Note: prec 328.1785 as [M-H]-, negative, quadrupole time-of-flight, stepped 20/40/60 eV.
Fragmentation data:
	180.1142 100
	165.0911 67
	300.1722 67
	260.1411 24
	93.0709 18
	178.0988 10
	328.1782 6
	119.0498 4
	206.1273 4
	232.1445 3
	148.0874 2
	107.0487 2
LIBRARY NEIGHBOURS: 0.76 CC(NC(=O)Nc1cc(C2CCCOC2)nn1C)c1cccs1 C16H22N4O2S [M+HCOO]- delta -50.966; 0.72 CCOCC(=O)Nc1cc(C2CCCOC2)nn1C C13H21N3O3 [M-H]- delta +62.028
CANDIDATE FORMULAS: C14H24FN5O3 (-1.6 ppm), C17H23N5O2 (+1.8 ppm), C13H28FNO7 (+2.4 ppm), C16H28ClN3O2 (-3.7 ppm), C14H24F5N3 (-9.9 ppm); 26 CHNOPSFCl formulas within 10 ppm
FORMULA: C17H23N5O2
FRAGMENTS: 300.1722 C17H22N3O2-, 260.1411 C14H18N3O2-, 180.1142 C9H14N3O-
GROUPS: amide; pyrazole; alkyne
SMILES: C#CCCC1(CCC(=O)Nc2cc(C3CCCOC3)nn2C)N=N1
